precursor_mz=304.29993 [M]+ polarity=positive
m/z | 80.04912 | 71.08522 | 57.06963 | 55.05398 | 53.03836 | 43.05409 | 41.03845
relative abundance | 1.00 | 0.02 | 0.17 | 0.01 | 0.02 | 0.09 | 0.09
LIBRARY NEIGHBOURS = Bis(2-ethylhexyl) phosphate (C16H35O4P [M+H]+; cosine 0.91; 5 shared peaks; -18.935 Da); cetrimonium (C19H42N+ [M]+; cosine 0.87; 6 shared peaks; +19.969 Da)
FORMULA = C21H38N+
PRECURSOR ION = C21H38N+
FRAGMENTS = 80.04912 C5H6N+, 57.06963 C4H9+, 41.03845 C3H5+
DIAGNOSTIC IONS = 57.06963 = butyl cation
CLASS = Organoheterocyclic compounds > Pyridines and derivatives > Pyridinium derivatives
GROUPS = pyridine, long alkyl chain
NAME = Cetylpyridinium
SMILES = CCCCCCCCCCCCCCCC[n+]1ccccc1
INSTRUMENT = Orbitrap ID-X
COLLISION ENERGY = NCE 60%
